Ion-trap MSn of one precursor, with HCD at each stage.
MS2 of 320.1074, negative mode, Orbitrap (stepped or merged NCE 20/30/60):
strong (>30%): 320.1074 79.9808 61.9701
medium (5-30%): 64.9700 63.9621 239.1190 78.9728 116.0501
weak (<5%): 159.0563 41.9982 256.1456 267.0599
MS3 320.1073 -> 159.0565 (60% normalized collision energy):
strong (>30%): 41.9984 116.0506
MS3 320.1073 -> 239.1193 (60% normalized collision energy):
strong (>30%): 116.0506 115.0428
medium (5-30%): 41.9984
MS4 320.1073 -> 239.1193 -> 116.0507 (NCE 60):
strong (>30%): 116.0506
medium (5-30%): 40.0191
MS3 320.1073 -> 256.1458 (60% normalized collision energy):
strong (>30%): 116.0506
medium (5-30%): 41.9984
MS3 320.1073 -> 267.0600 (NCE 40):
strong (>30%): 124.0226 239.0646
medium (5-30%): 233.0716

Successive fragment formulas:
C15H18N3O3S- -(C6H11NO2S)-> C9H7N2O-
C15H18N3O3S- -(H3NO2S)-> C15H15N2O- -(C7H9NO)-> C8H6N-
C15H18N3O3S- -(H7NO2)-> C15H11N2OS-
{"adduct": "[M-H]-", "formula": "C15H19N3O3S", "smiles": "NS(=O)(=O)CC1CCCN(C(=O)c2cc3ccccc3[nH]2)C1"}
